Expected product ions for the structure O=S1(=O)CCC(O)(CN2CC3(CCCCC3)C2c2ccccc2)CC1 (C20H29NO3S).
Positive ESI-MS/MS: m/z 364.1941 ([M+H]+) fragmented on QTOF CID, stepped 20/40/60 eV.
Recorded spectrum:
192.0695 100 C7H14NO3S+
174.0588 67 C7H12NO2S+
110.0969 20 C7H12N+
79.0547 8 C6H7+
364.1942 8 C20H30NO3S+
95.0732 7 C6H9N+
94.0657 6 C6H8N+
108.0813 6 C7H10N+
CCS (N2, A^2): 190.8
